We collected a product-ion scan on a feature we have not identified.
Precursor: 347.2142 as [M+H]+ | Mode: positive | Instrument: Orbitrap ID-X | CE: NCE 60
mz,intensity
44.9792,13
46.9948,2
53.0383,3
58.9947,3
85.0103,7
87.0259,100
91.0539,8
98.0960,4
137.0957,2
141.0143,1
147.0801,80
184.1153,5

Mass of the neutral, [M+H]+ basis: 347.2142 - 1.0073 = 346.2069 Da
Searched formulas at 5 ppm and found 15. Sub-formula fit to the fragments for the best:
C15H30F4N2S +1.0 ppm, 53%
C13H27FN8S +1.7 ppm, 64%
C20H30N2OS -2.8 ppm, 99%
The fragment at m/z 147.0801 argues against C13H27FN8S, since only C20H30N2OS gives a fit, namely C10H11O+.
Preferred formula C20H30N2OS -- -2.8 ppm, RDBE 7, strongest fragment support.
Identify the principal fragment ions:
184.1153 C10H18NS+, loss of C10H13NO
147.0801 C10H11O+, loss of C10H20N2S
98.0960 C6H12N+, loss of C14H19NOS
91.0539 C7H7+, loss of C13H24N2OS; benzyl/tropylium
87.0259 C4H7S+, loss of C16H24N2O
85.0103 C4H5S+, loss of C16H26N2O
58.9947 C2H3S+, loss of C18H28N2O
53.0383 C4H5+, loss of C16H26N2OS
44.9792 CHS+, loss of C19H30N2O
Product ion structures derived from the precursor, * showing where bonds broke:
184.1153 *CC1CCN(C2CCSC2)CC1
147.0801 *C(=O)c1ccc(CCC)cc1
98.0960 *CC1CCN(*)CC1
91.0539 *Cc1ccc(*)cc1
Solution: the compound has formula C20H30N2OS and SMILES C1CN(C2CCSC2)CCC1CNC(=O)c1ccc(CCC)cc1.
Exact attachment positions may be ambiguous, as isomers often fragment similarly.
